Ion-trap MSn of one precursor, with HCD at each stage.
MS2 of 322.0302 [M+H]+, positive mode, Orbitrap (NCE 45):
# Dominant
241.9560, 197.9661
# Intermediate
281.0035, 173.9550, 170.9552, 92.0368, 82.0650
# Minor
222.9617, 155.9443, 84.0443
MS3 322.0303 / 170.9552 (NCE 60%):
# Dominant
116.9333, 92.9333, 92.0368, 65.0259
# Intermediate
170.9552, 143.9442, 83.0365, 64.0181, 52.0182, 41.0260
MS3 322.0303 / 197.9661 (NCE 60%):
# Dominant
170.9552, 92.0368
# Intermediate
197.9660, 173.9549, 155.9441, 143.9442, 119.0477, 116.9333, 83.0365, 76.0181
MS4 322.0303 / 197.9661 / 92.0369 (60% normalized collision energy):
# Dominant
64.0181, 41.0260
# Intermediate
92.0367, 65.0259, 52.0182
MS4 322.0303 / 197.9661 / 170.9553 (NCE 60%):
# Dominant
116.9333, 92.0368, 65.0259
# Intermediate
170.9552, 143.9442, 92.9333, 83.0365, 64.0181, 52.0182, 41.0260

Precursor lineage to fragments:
C12H13BrN5O+, minus C6H8N2O gives C6H5BrN3+, minus CHBrN gives C5H4N2+
C12H13BrN5O+, minus C6H8N2O gives C6H5BrN3+, minus CHN gives C5H4BrN2+
What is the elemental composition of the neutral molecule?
C12H12BrN5O
Connectivity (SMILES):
CCC(CC#N)NC(=O)c1nnc2ccc(Br)cn12
